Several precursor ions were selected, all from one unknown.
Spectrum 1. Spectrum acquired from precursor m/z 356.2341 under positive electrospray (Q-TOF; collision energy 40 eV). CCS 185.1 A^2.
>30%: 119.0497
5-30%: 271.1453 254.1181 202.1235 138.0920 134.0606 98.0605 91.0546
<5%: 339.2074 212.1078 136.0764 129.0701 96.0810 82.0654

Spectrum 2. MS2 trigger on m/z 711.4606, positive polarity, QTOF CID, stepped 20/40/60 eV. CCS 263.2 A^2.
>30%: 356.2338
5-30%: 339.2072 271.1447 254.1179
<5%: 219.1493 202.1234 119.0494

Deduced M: 355.2268 from 356.2341 as [M+H]+, 355.2267 from 711.4606 as [2M+H]+.
1. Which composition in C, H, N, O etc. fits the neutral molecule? C21H29N3O2
2. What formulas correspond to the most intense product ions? from the [M+H]+ precursor, 271.1453 C16H19N2O2+; 254.1181 C16H16NO2+; 138.0920 C8H12NO+; 119.0497 C8H7O+; 91.0546 C7H7+
3. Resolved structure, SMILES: O=C1CCC(NCc2cccc(C(=O)N3CCCCC3)c2)C2(CCC2)N1
